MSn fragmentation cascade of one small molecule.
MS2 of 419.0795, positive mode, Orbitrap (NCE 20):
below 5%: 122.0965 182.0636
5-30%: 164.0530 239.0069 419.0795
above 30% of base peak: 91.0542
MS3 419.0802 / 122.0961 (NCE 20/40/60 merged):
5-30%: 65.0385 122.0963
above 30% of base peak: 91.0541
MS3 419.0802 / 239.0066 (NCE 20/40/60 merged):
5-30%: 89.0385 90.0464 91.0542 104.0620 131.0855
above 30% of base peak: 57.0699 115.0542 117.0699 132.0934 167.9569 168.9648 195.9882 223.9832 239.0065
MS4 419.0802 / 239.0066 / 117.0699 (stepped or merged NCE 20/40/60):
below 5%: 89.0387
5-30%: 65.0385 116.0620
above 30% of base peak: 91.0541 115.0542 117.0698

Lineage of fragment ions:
C20H24BrN2OS+, minus C12H12BrNOS gives C8H12N+
C20H24BrN2OS+, minus C9H12N2S gives C11H12BrO+
1. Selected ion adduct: [M+H]+
2. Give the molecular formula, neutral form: C20H23BrN2OS
3. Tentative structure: C(=O)(NC(=S)N(C)Cc1ccccc1)c1ccc(C(C)(C)C)c(Br)c1
